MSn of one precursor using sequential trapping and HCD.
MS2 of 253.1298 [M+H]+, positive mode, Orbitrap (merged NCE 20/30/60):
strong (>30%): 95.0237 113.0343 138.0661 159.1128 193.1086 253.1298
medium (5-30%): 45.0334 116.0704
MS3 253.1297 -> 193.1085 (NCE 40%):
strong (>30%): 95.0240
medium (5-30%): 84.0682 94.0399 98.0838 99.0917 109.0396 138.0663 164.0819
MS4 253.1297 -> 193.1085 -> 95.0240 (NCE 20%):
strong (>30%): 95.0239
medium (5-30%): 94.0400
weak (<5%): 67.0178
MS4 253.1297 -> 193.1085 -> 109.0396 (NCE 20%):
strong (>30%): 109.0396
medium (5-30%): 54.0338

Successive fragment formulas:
C11H17N4O3+ -(C2H4O2)-> C9H13N4O+ -(C5H10N2)-> C4H3N2O+
C11H17N4O3+ -(C2H4O2)-> C9H13N4O+ -(C4H8N2)-> C5H5N2O+
{"formula": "C11H16N4O3", "smiles": "COCC(=O)N1CCN(C(=O)c2ccn[nH]2)CC1"}
